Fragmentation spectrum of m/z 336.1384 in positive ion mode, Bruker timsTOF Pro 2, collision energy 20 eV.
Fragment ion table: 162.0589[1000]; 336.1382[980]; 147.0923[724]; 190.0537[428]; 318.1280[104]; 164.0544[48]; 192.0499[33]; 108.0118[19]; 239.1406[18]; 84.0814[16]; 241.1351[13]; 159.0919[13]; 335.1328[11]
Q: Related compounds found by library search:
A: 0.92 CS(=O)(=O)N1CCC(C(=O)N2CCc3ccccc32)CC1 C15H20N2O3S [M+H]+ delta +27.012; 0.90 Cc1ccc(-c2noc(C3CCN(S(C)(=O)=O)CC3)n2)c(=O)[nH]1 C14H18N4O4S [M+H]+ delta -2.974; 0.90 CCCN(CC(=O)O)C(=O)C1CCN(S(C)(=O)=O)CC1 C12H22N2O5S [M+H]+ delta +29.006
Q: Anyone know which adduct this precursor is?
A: [M+H]+
Q: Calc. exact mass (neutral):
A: 335.1304
Q: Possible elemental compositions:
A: C16H21N3O3S (+2.3 ppm), C9H18FN9O2S (+6.9 ppm), C11H25ClF2N3O2P (-8.9 ppm); 60 CHNOPSFCl formulas within 10 ppm
Q: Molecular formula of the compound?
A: C16H21N3O3S
Q: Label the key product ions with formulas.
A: 318.1280 C16H20N3O2S+; 190.0537 C7H12NO3S+; 162.0589 C6H12NO2S+; 147.0923 C9H11N2+
Q: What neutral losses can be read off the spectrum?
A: H2O (water) to 318.1280
Q: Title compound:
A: 1-methanesulfonyl-N-(1-methyl-1H-indol-6-yl)piperidine-3-carboxamide
Q: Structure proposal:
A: Cn1ccc2ccc(NC(=O)C3CCCN(S(C)(=O)=O)C3)cc21
